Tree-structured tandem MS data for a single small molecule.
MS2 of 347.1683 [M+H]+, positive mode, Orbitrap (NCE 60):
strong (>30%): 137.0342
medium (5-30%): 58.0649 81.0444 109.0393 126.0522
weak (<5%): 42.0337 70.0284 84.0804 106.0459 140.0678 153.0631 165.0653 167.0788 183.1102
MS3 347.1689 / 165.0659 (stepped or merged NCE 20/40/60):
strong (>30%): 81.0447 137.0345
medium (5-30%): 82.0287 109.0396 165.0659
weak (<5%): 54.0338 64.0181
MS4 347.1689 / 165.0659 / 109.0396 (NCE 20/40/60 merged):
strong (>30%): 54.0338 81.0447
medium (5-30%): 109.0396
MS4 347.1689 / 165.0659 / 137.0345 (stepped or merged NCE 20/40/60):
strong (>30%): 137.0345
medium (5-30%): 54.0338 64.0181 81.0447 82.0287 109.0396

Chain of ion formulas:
C15H22F3N4O2+, minus C7H13F3N2 gives C8H9N2O2+, minus C3H4O gives C5H5N2O+
C15H22F3N4O2+, minus C7H13F3N2 gives C8H9N2O2+, minus C2H4 gives C6H5N2O2+
Formula	C15H21F3N4O2
Smiles	CCOc1ncccc1NC(=O)N1CCN(CC(F)(F)F)C(C)C1
